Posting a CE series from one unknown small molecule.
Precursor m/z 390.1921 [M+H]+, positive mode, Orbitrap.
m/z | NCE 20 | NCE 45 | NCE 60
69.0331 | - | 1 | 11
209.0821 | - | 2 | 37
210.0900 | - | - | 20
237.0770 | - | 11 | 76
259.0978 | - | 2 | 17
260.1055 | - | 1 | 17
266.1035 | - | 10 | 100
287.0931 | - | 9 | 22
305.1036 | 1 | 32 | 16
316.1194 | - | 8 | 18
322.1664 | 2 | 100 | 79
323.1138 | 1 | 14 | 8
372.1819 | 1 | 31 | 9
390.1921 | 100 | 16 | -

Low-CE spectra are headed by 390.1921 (C22H24N5O2+); high-CE spectra are headed by 266.1035 (C14H12N5O+).
Q: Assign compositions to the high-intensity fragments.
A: 372.1819 C22H22N5O+, 322.1664 C18H20N5O+, 316.1194 C18H14N5O+, 305.1036 C17H13N4O2+, 287.0931 C17H11N4O+, 266.1035 C14H12N5O+, 259.0978 C16H11N4+, 237.0770 C13H9N4O+
Q: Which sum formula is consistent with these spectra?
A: C22H23N5O2
Q: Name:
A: Solcitinib
Q: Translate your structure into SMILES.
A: CC1(C)CN(C(=O)c2ccc(-c3cccc4nc(NC(=O)C5CC5)nn34)cc2)C1
